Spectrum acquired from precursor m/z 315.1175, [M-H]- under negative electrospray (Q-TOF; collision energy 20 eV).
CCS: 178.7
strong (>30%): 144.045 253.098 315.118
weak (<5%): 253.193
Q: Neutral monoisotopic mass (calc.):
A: 316.1245
Q: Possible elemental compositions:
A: C17H20N2O2S (+0.7 ppm), C11H26Cl2N4S (-2.4 ppm), C15H25O3PS (-4.5 ppm); 53 CHNOPSFCl formulas within 10 ppm
Q: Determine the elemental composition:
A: C17H20N2O2S
Q: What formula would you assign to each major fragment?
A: 253.098 C15H13N2O2-, 144.045 C9H6NO-
Q: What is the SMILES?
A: CCSC1CCCC1NC(=O)c1cc2ccccc2c(=O)[nH]1
